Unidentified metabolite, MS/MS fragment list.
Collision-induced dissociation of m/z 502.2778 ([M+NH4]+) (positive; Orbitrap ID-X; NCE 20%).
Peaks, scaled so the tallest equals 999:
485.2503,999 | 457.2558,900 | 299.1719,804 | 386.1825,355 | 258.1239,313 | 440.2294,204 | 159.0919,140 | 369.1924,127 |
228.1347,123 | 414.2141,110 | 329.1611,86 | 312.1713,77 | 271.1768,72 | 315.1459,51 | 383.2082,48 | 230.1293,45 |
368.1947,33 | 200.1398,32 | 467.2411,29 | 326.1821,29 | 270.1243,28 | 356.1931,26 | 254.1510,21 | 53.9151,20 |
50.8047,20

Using [M+NH4]+, the arithmetic 502.2778 - 18.0338 gives 484.2440 Da for M.
We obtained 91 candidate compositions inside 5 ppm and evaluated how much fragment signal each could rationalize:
C23H38FN4O2PS +0.5 ppm, 96%
C15H34FN10O5P +0.9 ppm, 97%
C24H32N6O5 +1.1 ppm, 99%
C13H36F3N10O2PS +1.4 ppm, 93%
C22H34F2N6O2S +1.6 ppm, 96%
Formula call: C24H32N6O5 | +1.1 ppm | RDBE 12
What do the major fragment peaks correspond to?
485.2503 C24H33N6O5+, loss of ammonia from the adduct (H3N)
457.2558 C23H33N6O4+, loss of formamide (or NH3 + CO) (CH3NO)
368.1947 C16H26N5O5+, loss of C8H10N2
159.0919 C10H11N2+, loss of C14H25N5O5; tryptophan immonium
Likely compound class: Organic acids and derivatives > Carboxylic acids and derivatives > Amino acids, peptides, and analogues
Pretty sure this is CC1NC(=O)CNC(=O)C(C(C)C)NC(=O)C(C)NC(=O)C(Cc2c[nH]c3ccccc23)NC1=O - formula checks out as C24H32N6O5.
